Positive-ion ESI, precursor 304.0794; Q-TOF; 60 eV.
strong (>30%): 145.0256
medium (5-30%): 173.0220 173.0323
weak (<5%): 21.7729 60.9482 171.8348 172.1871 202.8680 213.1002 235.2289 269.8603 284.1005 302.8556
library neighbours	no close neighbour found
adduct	[M+H]+
candidate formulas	C8H18NO9P (+0.7 ppm), C13H12F3NO4 (+0.9 ppm), C8H16ClF2N5OS (-3.6 ppm); 49 CHNOPSFCl formulas within 10 ppm
formula	C13H12F3NO4
smiles	O=C(O)C1COCCN1C(=O)c1cccc(C(F)(F)F)c1
